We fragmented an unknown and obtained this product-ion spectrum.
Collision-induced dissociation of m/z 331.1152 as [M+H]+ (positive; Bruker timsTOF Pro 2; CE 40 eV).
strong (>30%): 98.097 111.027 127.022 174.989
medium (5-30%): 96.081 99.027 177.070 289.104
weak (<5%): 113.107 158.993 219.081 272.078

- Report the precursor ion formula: C14H23N2O3S2+
- What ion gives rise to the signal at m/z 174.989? C6H7O2S2+
- What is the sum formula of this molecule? C14H22N2O3S2
- Groups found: amide, sulfonamide, piperidine, thiophene
- 2D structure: CC(=O)N1CCC(CNS(=O)(=O)c2cc(C)c(C)s2)CC1
- Can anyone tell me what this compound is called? N-[(1-acetylpiperidin-4-yl)methyl]-4,5-dimethylthiophene-2-sulfonamide
